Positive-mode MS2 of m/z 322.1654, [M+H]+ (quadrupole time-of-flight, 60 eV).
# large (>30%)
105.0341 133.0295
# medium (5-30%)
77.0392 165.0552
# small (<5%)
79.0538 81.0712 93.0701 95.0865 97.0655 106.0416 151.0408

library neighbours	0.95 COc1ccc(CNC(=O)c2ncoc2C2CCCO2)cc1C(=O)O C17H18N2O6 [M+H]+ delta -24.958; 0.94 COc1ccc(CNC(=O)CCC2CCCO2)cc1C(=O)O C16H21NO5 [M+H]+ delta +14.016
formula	C17H23NO5
fragments	165.0552 C9H9O3+; 133.0295 C8H5O2+; 105.0341 C7H5O+; 81.0712 C6H9+; 77.0392 C6H5+
groups	carboxylic acid; amide; methoxy; benzene ring
smiles	COc1ccc(CNC(=O)CCC2CCCCO2)cc1C(=O)O
name	2-methoxy-5-{[3-(oxan-2-yl)propanamido]methyl}benzoic acid
